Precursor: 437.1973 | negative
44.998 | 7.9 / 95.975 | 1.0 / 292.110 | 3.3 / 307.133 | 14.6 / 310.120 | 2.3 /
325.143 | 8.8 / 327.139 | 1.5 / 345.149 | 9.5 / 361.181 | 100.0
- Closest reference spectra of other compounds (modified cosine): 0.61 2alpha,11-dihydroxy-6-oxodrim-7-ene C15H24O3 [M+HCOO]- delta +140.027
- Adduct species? [M+HCOO]-
- Which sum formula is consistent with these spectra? C22H29FO5
- Major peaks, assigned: 361.181 C21H26FO4-, 325.143 C20H21O4-, 307.133 C20H19O3-
- Molecule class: Lipids and lipid-like molecules > Steroids and steroid derivatives > Hydroxysteroids
- Structure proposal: CC1CC2C3CCC4=CC(=O)C=CC4(C)C3(F)C(O)CC2(C)C1(O)C(=O)CO
- Which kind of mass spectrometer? Orbitrap ID-X
- Which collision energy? 30% (normalized)
